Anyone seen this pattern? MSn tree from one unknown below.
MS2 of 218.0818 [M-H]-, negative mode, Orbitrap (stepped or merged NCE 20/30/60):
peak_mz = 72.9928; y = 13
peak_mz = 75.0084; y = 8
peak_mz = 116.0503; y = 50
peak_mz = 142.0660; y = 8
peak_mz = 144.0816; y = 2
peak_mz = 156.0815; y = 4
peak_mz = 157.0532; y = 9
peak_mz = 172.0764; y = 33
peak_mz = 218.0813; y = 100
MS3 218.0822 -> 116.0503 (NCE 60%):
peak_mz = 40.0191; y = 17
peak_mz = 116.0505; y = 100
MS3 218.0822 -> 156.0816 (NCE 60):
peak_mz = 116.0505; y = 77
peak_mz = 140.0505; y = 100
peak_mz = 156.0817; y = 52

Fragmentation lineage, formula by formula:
C12H12NO3- -(C4H6O3)-> C8H6N-
C12H12NO3- -(CH2O3)-> C11H10N-
formula	C12H13NO3
smiles	CC(c1c[nH]c2ccccc12)C(O)C(=O)O
